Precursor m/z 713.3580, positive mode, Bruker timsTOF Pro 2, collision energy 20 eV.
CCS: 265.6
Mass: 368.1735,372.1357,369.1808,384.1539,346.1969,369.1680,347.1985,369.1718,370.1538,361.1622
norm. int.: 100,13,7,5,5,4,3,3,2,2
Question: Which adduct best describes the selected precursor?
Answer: [2M+Na]+
Question: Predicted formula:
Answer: C22H23N3O
Question: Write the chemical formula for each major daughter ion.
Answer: 368.1735 C22H23N3NaO+
Question: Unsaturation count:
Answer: 13
